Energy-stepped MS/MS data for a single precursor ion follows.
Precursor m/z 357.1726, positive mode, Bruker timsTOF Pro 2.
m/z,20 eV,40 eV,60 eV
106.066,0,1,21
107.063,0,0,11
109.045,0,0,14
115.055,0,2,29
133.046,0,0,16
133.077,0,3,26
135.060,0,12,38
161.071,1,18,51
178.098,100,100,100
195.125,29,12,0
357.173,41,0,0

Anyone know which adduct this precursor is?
[M+H]+
MS2 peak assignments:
161.071 C9H9N2O+; 135.060 C9H8F+; 133.046 C9H6F+; 109.045 C7H6F+
Which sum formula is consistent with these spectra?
C19H21FN4O2
Structural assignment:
NC(=O)c1cn[nH]c1C1CCCCN1C(=O)CC=Cc1cccc(F)c1
Molecule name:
5-{1-[4-(3-fluorophenyl)but-3-enoyl]piperidin-2-yl}-1H-pyrazole-4-carboxamide
